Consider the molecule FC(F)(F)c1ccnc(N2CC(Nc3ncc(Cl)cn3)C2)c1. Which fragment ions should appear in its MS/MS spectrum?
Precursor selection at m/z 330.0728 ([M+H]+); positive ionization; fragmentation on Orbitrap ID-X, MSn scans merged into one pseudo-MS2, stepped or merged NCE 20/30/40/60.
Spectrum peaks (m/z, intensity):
**+++ (above 30% of base peak)** 201.0634 [C9H8F3N2+] / 181.0571 [C9H7F2N2+]
**++ (5-30%)** 168.0322 [C7H7ClN3+] / 175.0478 [C7H6F3N2+] / 164.0317 / 131.0006 / 142.0166 [C5H5ClN3+] / 130.0165 [C4H5ClN3+] / 131.0603 [C8H7N2+] / 330.0734 [C13H12ClF3N5+] / 146.0211 [C6H3F3N+] / 75.0040 / 75.9948 / 130.0525 / 85.9791 / 132.0681
